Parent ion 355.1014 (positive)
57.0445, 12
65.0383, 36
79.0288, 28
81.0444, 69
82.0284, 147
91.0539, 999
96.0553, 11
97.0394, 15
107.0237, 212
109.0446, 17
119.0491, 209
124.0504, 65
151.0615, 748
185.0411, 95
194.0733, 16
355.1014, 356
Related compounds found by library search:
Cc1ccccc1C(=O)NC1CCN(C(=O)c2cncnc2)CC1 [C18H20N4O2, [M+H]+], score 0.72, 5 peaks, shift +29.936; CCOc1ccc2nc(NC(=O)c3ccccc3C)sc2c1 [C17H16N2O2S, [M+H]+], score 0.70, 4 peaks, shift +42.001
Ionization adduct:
[M+H]+
Provide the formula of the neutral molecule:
C15H13F3N4O3
Structure, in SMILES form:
Cc1noc2ncnc(NC(CO)c3ccccc3OC(F)(F)F)c12
MS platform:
Orbitrap ID-X
Energy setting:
NCE 15/20/30/60 merged
